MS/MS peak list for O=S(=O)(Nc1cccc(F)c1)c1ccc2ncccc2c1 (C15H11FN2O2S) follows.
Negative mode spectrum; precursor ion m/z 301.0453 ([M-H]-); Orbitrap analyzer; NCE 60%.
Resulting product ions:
Dominant (30-100%): m/z 110.0409 [C6H5FN-], 235.0680, 109.0330
Intermediate (5-30%): m/z 144.0453, 89.0267 [C6H3N-], 237.0836, 143.0613
